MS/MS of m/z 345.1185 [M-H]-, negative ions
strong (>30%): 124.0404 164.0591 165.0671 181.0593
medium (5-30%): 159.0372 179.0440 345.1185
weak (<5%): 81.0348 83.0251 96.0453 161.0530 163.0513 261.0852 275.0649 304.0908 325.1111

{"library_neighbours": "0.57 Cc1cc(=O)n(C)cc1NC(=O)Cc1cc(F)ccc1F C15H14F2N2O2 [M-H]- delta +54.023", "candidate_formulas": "C9H23FN6O3S2 (+0.2 ppm), C14H17F3N4O3 (+1.4 ppm), C11H26N2O6S2 (+7.4 ppm), C14H29Cl2O3P (+7.6 ppm), C13H19FN4O6 (-8.9 ppm); 79 CHNOPSFCl formulas within 10 ppm", "formula": "C14H17F3N4O3", "fragments": "304.0908 C12H13F3N3O3-; 181.0593 C6H8F3N2O-; 179.0440 C6H6F3N2O-; 165.0671 C8H9N2O2-; 164.0591 C8H8N2O2-; 159.0372 C6H5F2N2O-; 124.0404 C6H6NO2-; 96.0453 C5H6NO-", "smiles": "Cc1noc(C2CC2)c1NC(=O)N1CC(=O)N(CCC(F)(F)F)C1", "instrument": "Bruker timsTOF Pro 2", "collision_energy": "20 eV", "ccs": "181.4"}
